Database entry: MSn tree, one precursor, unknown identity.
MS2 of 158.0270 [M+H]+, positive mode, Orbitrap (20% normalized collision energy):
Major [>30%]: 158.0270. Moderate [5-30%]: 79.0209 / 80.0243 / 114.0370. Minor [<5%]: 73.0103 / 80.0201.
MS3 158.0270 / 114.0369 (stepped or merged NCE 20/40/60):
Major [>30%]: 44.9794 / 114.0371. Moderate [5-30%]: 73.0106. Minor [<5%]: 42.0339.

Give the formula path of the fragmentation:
C6H8NO2S+, minus CO2 gives C5H8NS+
{"formula": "C6H7NO2S", "smiles": "Cc1nc(C)c(C(=O)O)s1"}
